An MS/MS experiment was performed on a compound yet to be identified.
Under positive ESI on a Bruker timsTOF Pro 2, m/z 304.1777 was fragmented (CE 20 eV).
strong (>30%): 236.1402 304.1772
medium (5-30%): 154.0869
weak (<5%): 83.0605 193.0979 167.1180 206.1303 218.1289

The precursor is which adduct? [M+H]+. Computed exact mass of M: 303.1695. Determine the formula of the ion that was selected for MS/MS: C15H22N5O2+. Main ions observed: 236.1402 C12H18N3O2+; 193.0979 C10H13N2O2+; 154.0869 C8H12NO2+; 83.0605 C4H7N2+. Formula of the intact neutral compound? C15H21N5O2. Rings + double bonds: 8. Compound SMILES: Cn1ccnc1C1OCCCC1C(=O)NCCn1ccnc1. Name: (2R,3R)-N-[2-(1H-imidazol-1-yl)ethyl]-2-(1-methyl-1H-imidazol-2-yl)oxane-3-carboxamide.
